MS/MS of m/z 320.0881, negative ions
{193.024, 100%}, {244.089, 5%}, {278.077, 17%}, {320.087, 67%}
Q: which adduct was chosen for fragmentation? [M-H]-
Identify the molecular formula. C15H16FN3O2S
What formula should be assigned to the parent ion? C15H15FN3O2S-
Peak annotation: 278.077 C13H13FN3OS-, 193.024 C9H6FN2S-
Proposed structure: c1(-c2ccc(F)cc2)csc(NC(=O)C(C)(C)NC(C)=O)n1
Name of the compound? 2-acetamido-N-[4-(4-fluorophenyl)-1,3-thiazol-2-yl]-2-methylpropanamide
MS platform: Bruker timsTOF Pro 2
Which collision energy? 20 eV
CCS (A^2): 179.3
